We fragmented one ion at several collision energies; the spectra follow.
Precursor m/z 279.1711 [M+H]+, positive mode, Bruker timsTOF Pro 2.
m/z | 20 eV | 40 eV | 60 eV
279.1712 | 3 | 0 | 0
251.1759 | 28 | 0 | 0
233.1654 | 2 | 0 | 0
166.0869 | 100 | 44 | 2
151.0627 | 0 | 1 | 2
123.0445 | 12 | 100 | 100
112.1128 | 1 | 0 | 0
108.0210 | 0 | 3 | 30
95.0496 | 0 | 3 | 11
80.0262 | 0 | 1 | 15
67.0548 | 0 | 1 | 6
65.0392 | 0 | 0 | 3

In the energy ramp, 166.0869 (C9H12NO2+) starts as the base peak and 123.0445 (C7H7O2+) ends as it.
- Formula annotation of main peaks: 251.1759 C14H23N2O2+, 166.0869 C9H12NO2+, 123.0445 C7H7O2+, 108.0210 C6H4O2+, 95.0496 C6H7O+, 80.0262 C5H4O+
- MolecularFormula: C15H22N2O3
- Structure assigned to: 4-(2-ethylfuran-3-carbonyl)-3-(2-methylpropyl)piperazin-2-one
- SMILES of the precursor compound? CCc1occc1C(=O)N1CCNC(=O)C1CC(C)C
